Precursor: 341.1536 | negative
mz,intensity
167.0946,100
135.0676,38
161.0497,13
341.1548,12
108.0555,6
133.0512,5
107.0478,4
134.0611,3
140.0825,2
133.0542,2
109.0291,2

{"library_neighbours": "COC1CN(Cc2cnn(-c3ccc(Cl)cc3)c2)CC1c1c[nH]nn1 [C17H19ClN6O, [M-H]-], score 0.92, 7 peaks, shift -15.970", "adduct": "[M-H]-", "formula": "C17H19FN6O", "fragments": "167.0946 C7H11N4O-, 135.0676 C6H7N4-, 133.0512 C6H5N4-, 108.0555 C5H6N3-", "smiles": "COC1CN(Cc2cnn(-c3ccc(F)cc3)c2)CC1c1c[nH]nn1", "instrument": "Bruker timsTOF Pro 2", "collision_energy": "40 eV", "ccs": "179.2"}
